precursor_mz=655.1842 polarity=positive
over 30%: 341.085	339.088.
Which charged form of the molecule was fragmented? [2M+Na]+. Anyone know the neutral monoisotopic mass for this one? 316.0979. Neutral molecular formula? C17H17ClN2O2. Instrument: Bruker timsTOF Pro 2. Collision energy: 40 eV. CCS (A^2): 241.2.
